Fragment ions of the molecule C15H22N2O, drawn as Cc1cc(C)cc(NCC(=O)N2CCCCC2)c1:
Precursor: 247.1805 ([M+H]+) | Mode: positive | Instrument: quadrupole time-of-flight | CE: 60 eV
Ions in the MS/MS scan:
Peak m/z	INTENSITY
77.0391	100
79.0547	77
86.0970	15
91.0547	88
103.0546	60
105.0703	96
107.0855	17
118.0655	21
119.0725	22
120.0810	13
134.0966	68
